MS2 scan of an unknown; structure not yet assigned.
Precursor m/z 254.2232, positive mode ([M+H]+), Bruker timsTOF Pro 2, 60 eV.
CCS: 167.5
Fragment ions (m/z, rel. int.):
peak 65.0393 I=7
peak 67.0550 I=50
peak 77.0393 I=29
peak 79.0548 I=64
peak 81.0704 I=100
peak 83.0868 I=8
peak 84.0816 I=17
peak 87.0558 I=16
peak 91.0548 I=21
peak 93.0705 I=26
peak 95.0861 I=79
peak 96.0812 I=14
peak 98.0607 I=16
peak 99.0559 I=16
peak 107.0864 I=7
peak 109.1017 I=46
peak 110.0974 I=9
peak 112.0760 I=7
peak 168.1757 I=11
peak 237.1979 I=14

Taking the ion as [M+H]+, the neutral mass is 254.2232 - 1.0073 = 253.2159 Da.
Accurate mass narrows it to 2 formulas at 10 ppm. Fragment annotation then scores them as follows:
C14H27N3O +2.0 ppm, 91%
C7H24FN9 +8.1 ppm, 4%
Only C14H27N3O explains m/z 109.1017, assigning it to C8H13+; C7H24FN9 does not.
The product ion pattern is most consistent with C14H27N3O (mass error +2.0 ppm, RDBE 3).
Given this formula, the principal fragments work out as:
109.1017 C8H13+, loss of C6H15N3O
95.0861 C7H11+, loss of C7H17N3O
93.0705 C7H9+, loss of C7H19N3O
91.0548 C7H7+, loss of C7H21N3O
84.0816 C5H10N+, loss of C9H18N2O
81.0704 C6H9+, loss of C8H19N3O
79.0548 C6H7+, loss of C8H21N3O
77.0393 C6H5+, loss of C8H23N3O
67.0550 C5H7+, loss of C9H21N3O
For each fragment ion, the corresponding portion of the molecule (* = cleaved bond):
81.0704 *C1(*)CCCCC1
79.0548 *C1(*)CCCCC1
67.0550 *CCCCC*
The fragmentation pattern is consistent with NCCNC(=O)N1CCCC2(CCCCC2)CC1, formula C14H27N3O.
